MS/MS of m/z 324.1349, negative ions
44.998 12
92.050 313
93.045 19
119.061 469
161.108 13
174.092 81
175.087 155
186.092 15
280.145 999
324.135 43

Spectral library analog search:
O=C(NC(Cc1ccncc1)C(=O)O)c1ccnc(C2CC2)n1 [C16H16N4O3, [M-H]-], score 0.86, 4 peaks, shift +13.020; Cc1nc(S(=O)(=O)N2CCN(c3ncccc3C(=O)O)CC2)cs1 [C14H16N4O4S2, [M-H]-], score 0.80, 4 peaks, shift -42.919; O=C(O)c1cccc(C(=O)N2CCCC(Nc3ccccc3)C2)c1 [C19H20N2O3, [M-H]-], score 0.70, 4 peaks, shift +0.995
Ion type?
[M-H]-
Anyone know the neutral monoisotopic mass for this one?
325.1426
Formulas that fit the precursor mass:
C15H23ClF3NO (+0.5 ppm), C13H20ClN7O (+1.2 ppm), C18H19N3O3 (-1.4 ppm), C11H19N9OS (-3.5 ppm); 20 CHNOPSFCl formulas within 5 ppm
Determine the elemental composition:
C18H19N3O3
Annotated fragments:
280.145 C17H18N3O-; 175.087 C10H11N2O-; 174.092 C11H12NO-; 119.061 C7H7N2-; 92.050 C6H6N-
Common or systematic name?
6-[3-(phenylcarbamoyl)piperidin-1-yl]pyridine-2-carboxylic acid
Suggested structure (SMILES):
O=C(O)c1cccc(N2CCCC(C(=O)Nc3ccccc3)C2)n1
Which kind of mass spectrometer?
Orbitrap ID-X
Collision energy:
NCE 30%
